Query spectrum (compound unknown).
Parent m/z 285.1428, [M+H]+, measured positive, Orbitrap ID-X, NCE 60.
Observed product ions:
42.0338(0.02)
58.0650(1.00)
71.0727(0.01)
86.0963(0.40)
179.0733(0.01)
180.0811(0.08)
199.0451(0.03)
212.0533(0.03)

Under [M+H]+, neutral M equals 285.1428 - 1.0073 = 284.1355 Da.
Formula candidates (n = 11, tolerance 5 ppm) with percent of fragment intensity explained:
C11H19F3N2O3 +2.6 ppm, 94%
C17H20N2S +2.8 ppm, 100%
C9H16N8O3 +3.5 ppm, 94%
C7H18F2N8S +4.2 ppm, 98%
Highest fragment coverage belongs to C17H20N2S, which deviates by +2.8 ppm and has RDBE 9.
Main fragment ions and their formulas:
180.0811 C13H10N+, loss of C4H11NS
86.0963 C5H12N+, loss of C12H9NS
58.0650 C3H8N+, loss of C14H13NS; dimethyliminium
For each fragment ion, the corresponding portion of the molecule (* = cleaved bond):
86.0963 *CCCN(C)C
58.0650 *CN(C)C
Here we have promazine, C17H20N2S, whose SMILES is CN(C)CCCN1c2ccccc2Sc2ccccc21.
